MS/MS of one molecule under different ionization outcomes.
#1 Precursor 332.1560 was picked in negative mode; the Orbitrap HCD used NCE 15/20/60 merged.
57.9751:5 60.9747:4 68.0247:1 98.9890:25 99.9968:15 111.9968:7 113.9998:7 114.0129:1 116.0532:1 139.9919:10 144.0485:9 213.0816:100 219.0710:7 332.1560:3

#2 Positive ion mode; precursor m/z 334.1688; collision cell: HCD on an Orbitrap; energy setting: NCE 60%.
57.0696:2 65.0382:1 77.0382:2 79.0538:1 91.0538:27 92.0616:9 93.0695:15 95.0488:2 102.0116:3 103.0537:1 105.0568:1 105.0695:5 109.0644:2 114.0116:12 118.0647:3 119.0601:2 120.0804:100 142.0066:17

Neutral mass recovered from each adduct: 333.1633 from 332.1560 as [M-H]-, 333.1615 from 334.1688 as [M+H]+.
What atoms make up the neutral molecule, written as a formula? C16H23N5OS. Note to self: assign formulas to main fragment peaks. from the [M+H]+ precursor, 142.0066 C4H4N3OS+; 120.0804 C8H10N+; 114.0116 C3H4N3S+; 93.0695 C7H9+; 91.0538 C7H7+. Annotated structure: Cc1ccc(CNn2cnnc2SCC(=O)NC(C)(C)C)cc1.
